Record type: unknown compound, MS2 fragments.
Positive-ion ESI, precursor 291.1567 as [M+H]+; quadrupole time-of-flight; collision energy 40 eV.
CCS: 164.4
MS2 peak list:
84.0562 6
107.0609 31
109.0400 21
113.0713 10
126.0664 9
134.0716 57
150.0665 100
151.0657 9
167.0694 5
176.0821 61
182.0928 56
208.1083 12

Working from [M+H]+: M = 291.1567 - 1.0073 = 290.1494 Da.
Accurate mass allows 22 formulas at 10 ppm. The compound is C13H18N6O2 (+1.0 ppm, 8 rings plus double bonds).
Peak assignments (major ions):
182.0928 C8H12N3O2+, loss of C5H7N3
176.0821 C9H10N3O+, loss of C4H9N3O
150.0665 C7H8N3O+, loss of C6H11N3O
134.0716 C7H8N3+, loss of C6H11N3O2
107.0609 C6H7N2+, loss of C7H12N4O2
The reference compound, COc1ccnc(N2CC(OC)CC2c2nc(C)n[nH]2)n1, has the formula C13H18N6O2.
